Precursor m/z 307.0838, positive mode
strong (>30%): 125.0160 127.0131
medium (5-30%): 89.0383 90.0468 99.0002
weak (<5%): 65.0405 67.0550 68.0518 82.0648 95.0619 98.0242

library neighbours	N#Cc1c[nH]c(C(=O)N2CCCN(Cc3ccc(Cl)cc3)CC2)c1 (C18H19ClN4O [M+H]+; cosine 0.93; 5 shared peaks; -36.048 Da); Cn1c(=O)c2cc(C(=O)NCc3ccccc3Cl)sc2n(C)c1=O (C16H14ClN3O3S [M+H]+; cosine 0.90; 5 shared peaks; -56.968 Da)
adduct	[M+H]+
candidate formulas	C9H16F2O9 (+0.9 ppm), C15H15ClN2O3 (-1.9 ppm), C12H18O7S (-2.6 ppm), C13H14N4O3S (-7.0 ppm); 65 CHNOPSFCl formulas within 10 ppm
formula	C15H15ClN2O3
fragments	125.0160 C7H6Cl+; 90.0468 C7H6+; 89.0383 C7H5+
diagnostic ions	125.0160 = chlorobenzyl
groups	amide; imide; benzene ring; aryl chloride
name	2-(2-chlorophenyl)-N-cyclopropyl-N-(2,5-dioxopyrrolidin-3-yl)acetamide
smiles	c1(CC(=O)N(C2CC2)C2CC(=O)NC2=O)ccccc1Cl
instrument	Bruker timsTOF Pro 2
collision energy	60 eV
ccs	165.7
